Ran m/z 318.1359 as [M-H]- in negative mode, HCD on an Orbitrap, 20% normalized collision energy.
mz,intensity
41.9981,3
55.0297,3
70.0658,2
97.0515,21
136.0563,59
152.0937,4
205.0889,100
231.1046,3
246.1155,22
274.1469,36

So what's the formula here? C15H18FN5O2. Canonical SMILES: Cn1cnnc1N1CCN(C(C(=O)O)c2ccc(F)cc2)CC1. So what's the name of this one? 2-(4-fluorophenyl)-2-[4-(4-methyl-4H-1,2,4-triazol-3-yl)piperazin-1-yl]acetic acid.
